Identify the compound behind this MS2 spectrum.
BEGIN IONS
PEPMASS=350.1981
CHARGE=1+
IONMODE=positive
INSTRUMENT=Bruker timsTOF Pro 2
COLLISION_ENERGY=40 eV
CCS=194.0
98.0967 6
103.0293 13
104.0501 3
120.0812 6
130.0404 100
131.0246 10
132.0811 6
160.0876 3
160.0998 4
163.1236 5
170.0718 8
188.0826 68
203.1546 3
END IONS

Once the [M+H]+ adduct is accounted for, M = 350.1981 - 1.0073 = 349.1908 Da.
Within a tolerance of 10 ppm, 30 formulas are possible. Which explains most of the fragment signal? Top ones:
C20H23N5O +1.6 ppm, 100%
C17H24FN5O2 -1.7 ppm, 100%
C18H28N3O2P -3.1 ppm, 100%
C19H28ClN3O -3.6 ppm, 97%
C17H27N5OS -8.0 ppm, 100%
Tie-break: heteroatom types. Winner C20H23N5O (+1.6 ppm, RDBE 12); runner-up C17H24FN5O2 needs more element kinds.
Product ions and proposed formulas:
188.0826 C10H10N3O+, loss of C10H14N2
170.0718 C10H8N3+, loss of C10H16N2O
131.0246 C7H3N2O+, loss of C13H21N3
130.0404 C7H4N3+, loss of C13H20N2O
103.0293 C6H3N2+, loss of C14H21N3O
Record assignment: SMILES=CC(CN1CCN(c2ccccc2)CC1)NC(=O)c1ccc(C#N)cn1; formula=C20H23N5O
